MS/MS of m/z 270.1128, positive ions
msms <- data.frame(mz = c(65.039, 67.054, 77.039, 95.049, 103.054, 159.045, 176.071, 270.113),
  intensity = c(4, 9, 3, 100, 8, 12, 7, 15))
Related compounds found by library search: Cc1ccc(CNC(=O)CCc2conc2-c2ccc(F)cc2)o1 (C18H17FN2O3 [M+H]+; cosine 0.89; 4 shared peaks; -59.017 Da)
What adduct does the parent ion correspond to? [M+H-H2O]+
Which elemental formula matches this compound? C16H17NO4
Can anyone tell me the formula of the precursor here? C16H16NO3+
Annotate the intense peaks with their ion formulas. 159.045 C10H7O2+; 95.049 C6H7O+; 67.054 C5H7+
Assigned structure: Cc1ccc2oc(C(=O)NC3CCCC3C(=O)O)cc2c1
MS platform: Bruker timsTOF Pro 2
Collision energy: stepped 20/40/60 eV
CCS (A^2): 162.2
